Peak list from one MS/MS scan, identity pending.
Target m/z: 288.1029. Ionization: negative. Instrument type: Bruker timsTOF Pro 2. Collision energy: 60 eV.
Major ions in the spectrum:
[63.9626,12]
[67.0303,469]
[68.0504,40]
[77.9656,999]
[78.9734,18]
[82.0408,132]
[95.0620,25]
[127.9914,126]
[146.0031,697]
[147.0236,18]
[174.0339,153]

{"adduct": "[M-H]-", "formula": "C11H19N3O4S", "smiles": "O=S(=O)(NC(CC(C)C)C(=O)O)c1ccnn1CC"}
